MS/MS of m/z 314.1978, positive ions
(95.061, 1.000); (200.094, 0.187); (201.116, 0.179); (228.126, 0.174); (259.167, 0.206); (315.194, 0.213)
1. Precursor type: [M+H-H2O]+
2. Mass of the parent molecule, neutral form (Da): 331.2008
3. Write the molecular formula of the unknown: C17H25N5O2
4. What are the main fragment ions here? 259.167 C15H21N3O+, 228.126 C12H14N5+, 95.061 C5H7N2+
5. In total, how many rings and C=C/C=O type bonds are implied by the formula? 8
6. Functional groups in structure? amide, tertiary amine, pyrazole
7. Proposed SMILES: c1c(-c2cnn(C)c2C)noc1CN1CCCC(CC(N)=O)CC1
8. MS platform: Bruker timsTOF Pro 2
9. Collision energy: 40 eV
10. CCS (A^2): 180.3
